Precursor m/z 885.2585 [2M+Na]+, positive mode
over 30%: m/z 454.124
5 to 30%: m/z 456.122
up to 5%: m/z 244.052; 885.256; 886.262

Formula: C21H25N3O3S2
Instrument: Bruker timsTOF Pro 2
Collision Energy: stepped 20/40/60 eV
Ccs: 279.5
